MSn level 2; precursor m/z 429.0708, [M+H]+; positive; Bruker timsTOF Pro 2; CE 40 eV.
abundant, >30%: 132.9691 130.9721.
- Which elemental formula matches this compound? C18H21ClN2O4S2
- What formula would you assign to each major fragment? 130.9721 C5H4ClS+
- IHD? 9
- Give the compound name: ethyl 4-({4-[(5-chlorothiophen-2-yl)methyl]piperazin-1-yl}sulfonyl)benzoate
- Propose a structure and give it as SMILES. CCOC(=O)c1ccc(S(=O)(=O)N2CCN(Cc3ccc(Cl)s3)CC2)cc1
